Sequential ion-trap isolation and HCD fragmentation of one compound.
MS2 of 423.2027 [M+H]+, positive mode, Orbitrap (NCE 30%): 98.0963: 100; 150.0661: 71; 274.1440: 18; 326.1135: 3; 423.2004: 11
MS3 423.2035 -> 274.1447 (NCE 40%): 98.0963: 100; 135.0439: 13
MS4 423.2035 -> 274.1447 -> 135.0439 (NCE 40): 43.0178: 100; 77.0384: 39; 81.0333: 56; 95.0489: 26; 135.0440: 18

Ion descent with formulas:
C23H27N4O4+ -(C7H7N3O)-> C16H20NO3+ -(C8H13NO)-> C8H7O2+
Question: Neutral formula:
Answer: C23H26N4O4
Question: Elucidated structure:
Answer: O=C(CC1COc2ccccc2O1)N1CCC(COc2ccc3nc(C)cn3n2)CC1
